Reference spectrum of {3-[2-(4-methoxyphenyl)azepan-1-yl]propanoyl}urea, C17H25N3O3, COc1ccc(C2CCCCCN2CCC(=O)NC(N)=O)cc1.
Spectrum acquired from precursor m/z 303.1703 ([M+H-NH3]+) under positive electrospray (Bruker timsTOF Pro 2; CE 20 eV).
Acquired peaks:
- 121.0654 34
- 127.0502 2
- 187.1126 8
- 189.1290 3
- 218.1544 100
- 260.1644 6
- 303.1703 72
